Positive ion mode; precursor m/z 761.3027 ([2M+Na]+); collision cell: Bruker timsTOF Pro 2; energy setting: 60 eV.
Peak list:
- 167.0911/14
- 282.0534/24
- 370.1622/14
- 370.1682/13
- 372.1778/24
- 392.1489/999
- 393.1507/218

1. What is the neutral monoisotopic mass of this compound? 369.1576
2. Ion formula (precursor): C42H46N2NaO10+
3. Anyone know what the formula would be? C21H23NO5
4. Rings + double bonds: 11
5. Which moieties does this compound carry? carboxylic acid, amide, benzene ring
6. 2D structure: CN(Cc1ccc(C(=O)O)cc1)C(=O)CCc1ccc2c(c1)OCCCO2
